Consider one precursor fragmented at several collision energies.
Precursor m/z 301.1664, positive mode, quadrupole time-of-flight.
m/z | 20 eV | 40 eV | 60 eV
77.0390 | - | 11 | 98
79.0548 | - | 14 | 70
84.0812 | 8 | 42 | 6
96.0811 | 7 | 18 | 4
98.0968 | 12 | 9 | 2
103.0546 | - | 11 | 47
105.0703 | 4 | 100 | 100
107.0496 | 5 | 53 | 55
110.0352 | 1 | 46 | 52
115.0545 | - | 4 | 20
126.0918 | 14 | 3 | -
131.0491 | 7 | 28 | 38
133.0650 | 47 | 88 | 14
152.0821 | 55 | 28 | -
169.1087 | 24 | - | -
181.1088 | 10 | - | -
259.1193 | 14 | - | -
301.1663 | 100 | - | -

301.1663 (C16H21N4O2+) dominates at low energy and 105.0703 (C8H9+) at high energy.
By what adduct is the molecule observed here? [M+H]+
Identify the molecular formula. C16H20N4O2
Translate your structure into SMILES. Cc1c(C(=O)NCC2Cc3ccccc3O2)nnn1C(C)C
What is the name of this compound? N-[(2,3-dihydro-1-benzofuran-2-yl)methyl]-5-methyl-1-(propan-2-yl)-1H-1,2,3-triazole-4-carboxamide
